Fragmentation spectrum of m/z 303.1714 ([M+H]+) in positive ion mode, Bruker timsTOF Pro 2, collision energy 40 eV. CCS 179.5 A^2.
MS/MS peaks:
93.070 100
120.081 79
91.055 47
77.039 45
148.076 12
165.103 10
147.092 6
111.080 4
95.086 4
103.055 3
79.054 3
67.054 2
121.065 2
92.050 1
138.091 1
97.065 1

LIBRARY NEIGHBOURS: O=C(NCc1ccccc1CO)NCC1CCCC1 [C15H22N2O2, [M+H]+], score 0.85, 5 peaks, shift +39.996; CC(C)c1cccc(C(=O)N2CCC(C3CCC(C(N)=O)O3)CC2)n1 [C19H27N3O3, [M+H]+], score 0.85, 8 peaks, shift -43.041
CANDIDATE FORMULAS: C15H27O4P (-1.9 ppm), C17H22N2O3 (+3.6 ppm), C11H24F2N2O5 (-4.0 ppm), C14H26N2O3S (-7.6 ppm); 23 CHNOPSFCl formulas within 10 ppm
FORMULA: C17H22N2O3
RDBE: 8
SMILES: C(=O)(NC1CC2CC(C(=O)O)CC21)c1cccc(C(C)C)n1
NAME: rac-(1R,5R,6S)-6-[6-(propan-2-yl)pyridine-2-amido]bicyclo[3.2.0]heptane-3-carboxylic acid
